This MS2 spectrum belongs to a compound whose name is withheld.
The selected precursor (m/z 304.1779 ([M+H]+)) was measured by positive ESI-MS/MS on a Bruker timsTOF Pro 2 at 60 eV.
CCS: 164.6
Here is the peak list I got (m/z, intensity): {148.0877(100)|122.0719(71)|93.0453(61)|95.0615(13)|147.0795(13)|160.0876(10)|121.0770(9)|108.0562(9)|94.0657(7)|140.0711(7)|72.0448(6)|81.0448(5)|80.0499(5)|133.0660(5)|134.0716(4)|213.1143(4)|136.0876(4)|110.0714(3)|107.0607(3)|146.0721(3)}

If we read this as [M+H]+, the neutral should be 304.1779 - 1.0073 = 303.1706 Da.
Formula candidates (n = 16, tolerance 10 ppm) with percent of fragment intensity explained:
C12H22FN5O3 -0.1 ppm, 95%
C15H21N5O2 +3.6 ppm, 100%
C10H19F2N9 -8.3 ppm, 93%
C20H21N3 -9.6 ppm, 94%
Best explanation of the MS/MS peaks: C15H21N5O2 (+3.6 ppm, RDBE 8).
What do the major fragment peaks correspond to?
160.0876 C9H10N3+, loss of C6H12N2O2
148.0877 C8H10N3+, loss of C7H12N2O2
122.0719 C6H8N3+, loss of C9H14N2O2
95.0615 C5H7N2+, loss of C10H15N3O2
93.0453 C5H5N2+, loss of C10H17N3O2
Interpreted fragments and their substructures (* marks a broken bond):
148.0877 *C1CN(c2ncc(C)cn2)C1
95.0615 *c1ncc(C)cn1
93.0453 *c1ncc(C)cn1
Record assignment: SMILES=Cc1cnc(N2CC(N3CC(C(=O)N(C)C)CC3=O)C2)nc1; formula=C15H21N5O2
